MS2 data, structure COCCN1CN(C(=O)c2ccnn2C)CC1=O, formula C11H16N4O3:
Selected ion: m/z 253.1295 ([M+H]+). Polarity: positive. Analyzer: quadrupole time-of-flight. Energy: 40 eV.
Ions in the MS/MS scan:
81.0449/0.05 [C4H5N2+]|88.0761/0.03 [C4H10NO+]|95.0606/0.30 [C5H7N2+]|109.0401/0.52 [C5H5N2O+]|138.0669/1.00 [C6H8N3O+]
Ion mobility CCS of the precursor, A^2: 164.3
